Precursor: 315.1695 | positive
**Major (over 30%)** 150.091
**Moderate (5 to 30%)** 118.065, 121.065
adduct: [M+H]+
formula: C18H22N2O3
smiles: COc1ccccc1C(CNC(=O)Nc1cccc(C)c1)OC
instrument: Orbitrap ID-X
collision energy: NCE 30
